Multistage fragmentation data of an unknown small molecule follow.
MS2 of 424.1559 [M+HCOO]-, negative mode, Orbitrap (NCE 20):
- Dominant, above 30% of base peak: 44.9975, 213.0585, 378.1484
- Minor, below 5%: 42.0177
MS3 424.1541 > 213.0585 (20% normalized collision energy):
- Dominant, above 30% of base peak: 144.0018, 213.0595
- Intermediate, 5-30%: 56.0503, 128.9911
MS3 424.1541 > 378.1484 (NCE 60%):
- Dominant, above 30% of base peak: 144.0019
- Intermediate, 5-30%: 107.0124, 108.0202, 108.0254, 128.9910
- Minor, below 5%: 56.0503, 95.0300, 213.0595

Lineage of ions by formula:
C19H24ClFN5O3- -(CH2O2)-> C18H22ClFN5O-
1. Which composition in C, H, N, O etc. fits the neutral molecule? C18H23ClFN5O
2. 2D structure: CC(C)Cn1cc(NC(=O)N2CCN(c3ccc(F)cc3Cl)CC2)cn1
